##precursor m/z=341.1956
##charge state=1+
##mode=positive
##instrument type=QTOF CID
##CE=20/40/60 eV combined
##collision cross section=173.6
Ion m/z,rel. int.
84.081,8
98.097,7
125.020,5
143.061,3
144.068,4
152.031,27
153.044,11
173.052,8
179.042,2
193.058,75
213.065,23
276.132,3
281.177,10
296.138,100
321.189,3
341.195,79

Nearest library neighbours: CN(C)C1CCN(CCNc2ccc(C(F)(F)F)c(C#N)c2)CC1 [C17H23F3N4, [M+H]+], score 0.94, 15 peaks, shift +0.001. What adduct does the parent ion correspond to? [M+H]+. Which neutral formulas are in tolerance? C14H24F4N4O (-0.9 ppm), C17H23F3N4 (+2.5 ppm), C11H28N6O4S (-2.8 ppm), C13H30Cl2N6 (-7.6 ppm); 35 CHNOPSFCl formulas within 10 ppm. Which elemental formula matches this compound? C17H23F3N4. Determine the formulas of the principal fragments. 296.138 C15H17F3N3+, 213.065 C10H8F3N2+, 193.058 C10H7F2N2+, 153.044 C10H5N2+, 152.031 C8H4F2N+. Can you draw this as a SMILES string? CN(C)C1CCN(CCNc2cc(C#N)ccc2C(F)(F)F)CC1.
